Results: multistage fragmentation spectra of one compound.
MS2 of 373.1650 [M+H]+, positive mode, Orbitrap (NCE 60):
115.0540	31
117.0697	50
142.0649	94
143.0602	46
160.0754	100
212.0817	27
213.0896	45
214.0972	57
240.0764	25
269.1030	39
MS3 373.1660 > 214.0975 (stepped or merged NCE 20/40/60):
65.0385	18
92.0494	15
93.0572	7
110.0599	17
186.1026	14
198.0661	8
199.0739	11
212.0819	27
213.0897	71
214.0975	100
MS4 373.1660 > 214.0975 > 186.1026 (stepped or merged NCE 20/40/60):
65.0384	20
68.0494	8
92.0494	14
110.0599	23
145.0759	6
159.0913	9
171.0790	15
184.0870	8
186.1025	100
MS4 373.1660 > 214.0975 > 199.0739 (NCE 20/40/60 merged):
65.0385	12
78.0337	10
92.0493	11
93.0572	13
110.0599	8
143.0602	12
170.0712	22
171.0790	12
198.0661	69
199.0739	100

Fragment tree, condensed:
C22H21N4O2+ -(C10H9NO)-> C12H12N3O+ -(CO)-> C11H12N3+
C22H21N4O2+ -(C10H9NO)-> C12H12N3O+ -(CH3)-> C11H9N3O+
- What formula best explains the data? C22H20N4O2
- In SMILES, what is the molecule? C(=O)(c1cc2c(=O)n3cc(C)ccc3nc2n1C)N1CCc2ccccc2C1
